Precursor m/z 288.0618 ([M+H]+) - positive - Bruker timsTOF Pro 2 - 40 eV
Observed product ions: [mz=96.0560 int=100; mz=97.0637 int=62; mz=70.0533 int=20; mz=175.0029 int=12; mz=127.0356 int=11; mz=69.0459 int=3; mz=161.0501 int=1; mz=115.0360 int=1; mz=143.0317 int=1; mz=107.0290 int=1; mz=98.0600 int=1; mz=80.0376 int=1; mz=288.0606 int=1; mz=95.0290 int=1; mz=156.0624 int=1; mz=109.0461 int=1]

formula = C11H11F2N3O2S
fragments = 175.0029 C7H5F2OS+; 127.0356 C7H5F2+; 96.0560 C4H6N3+
groups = sulfonamide, benzene ring, pyrazole, aryl fluoride
smiles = Cc1cc(F)c(S(=O)(=O)Nc2c[nH]nc2C)cc1F
